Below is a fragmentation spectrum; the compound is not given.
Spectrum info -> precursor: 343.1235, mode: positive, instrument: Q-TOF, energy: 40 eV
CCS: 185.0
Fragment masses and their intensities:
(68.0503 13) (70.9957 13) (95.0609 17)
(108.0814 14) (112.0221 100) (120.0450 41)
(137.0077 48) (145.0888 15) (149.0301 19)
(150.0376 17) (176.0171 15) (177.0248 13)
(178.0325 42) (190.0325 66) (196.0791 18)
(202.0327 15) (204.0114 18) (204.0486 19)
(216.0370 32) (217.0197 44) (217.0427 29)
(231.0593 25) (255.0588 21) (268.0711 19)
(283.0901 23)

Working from [M+H]+: M = 343.1235 - 1.0073 = 342.1162 Da.
Mass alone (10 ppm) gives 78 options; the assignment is C17H18N4O2S, error +3.4 ppm, RDBE 11.
Reading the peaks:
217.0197 C9H5N4OS+, loss of C8H14O
178.0325 C9H8NOS+, loss of C8H11N3O
176.0171 C9H6NOS+, loss of C8H13N3O
150.0376 C8H8NS+, loss of C9H11N3O2
149.0301 C8H7NS+, loss of C9H12N3O2
Structural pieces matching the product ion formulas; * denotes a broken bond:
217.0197 *c1nc(-c2cn(CC3(*)COC3)nn2)cs1
178.0325 *c1csc(-c2ccccc2O)n1
176.0171 *c1csc(-c2ccccc2O)n1
Spectrum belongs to 2-(4-{1-[(3-ethyloxetan-3-yl)methyl]-1H-1,2,3-triazol-4-yl}-1,3-thiazol-2-yl)phenol (C17H18N4O2S); structure given as CCC1(Cn2cc(-c3csc(-c4ccccc4O)n3)nn2)COC1.
